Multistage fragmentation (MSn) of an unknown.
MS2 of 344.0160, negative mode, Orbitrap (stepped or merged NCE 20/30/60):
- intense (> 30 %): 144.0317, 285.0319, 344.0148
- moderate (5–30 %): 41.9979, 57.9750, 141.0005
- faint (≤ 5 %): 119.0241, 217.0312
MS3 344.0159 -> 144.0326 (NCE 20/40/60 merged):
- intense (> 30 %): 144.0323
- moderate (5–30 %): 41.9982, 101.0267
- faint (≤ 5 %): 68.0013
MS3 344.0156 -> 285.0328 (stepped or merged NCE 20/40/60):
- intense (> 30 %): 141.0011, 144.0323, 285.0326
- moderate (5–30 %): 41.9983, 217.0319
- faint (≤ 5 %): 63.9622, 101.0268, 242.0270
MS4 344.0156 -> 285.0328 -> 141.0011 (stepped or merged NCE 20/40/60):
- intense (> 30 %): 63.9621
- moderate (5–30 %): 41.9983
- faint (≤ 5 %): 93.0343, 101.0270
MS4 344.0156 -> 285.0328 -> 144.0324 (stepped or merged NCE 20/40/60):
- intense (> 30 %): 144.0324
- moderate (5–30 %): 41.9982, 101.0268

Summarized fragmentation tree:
C15H10N3O3S2- -(CHNS)-> C14H9N2O3S- -(C8H4N2O)-> C6H5O2S-
How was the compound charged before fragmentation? [M-H]-. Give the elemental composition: C15H11N3O3S2. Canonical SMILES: O=C(Nc1nncs1)c1ccc(S(=O)(=O)c2ccccc2)cc1.
